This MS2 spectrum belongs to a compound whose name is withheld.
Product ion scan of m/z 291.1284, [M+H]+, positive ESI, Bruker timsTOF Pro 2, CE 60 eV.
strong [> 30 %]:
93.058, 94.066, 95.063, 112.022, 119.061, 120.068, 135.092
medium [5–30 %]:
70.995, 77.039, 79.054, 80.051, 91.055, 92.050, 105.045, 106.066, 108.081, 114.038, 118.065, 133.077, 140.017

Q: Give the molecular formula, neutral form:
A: C14H18N4OS
Q: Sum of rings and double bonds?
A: 8
Q: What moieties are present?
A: amide; pyrazole; thiazole
Q: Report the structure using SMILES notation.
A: Cc1nc(C)c(C(=O)NC2CCCc3c2cnn3C)s1
